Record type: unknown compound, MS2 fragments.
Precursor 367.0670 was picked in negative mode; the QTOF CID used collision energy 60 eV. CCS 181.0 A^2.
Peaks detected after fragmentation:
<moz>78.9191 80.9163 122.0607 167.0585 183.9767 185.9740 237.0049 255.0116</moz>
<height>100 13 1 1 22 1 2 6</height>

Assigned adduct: [M-H]-. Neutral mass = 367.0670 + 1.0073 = 368.0743 Da.
Elemental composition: C16H21BrN2O3, +2.0 ppm, RDBE 7.
Fragment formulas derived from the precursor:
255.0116 C10H12BrN2O-, loss of C6H8O2
183.9767 C7H7BrN-, loss of C9H13NO3
78.9191 Br-, loss of C16H20N2O3; bromide
Explained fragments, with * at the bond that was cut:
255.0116 *N(C)CC(=O)Nc1ccc(Br)cc1C
183.9767 *Nc1ccc(Br)cc1C
The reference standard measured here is N-(4-bromo-2-methylphenyl)-2-[N-methyl-1-(oxan-4-yl)formamido]acetamide, C16H21BrN2O3, Cc1cc(Br)ccc1NC(=O)CN(C)C(=O)C1CCOCC1.
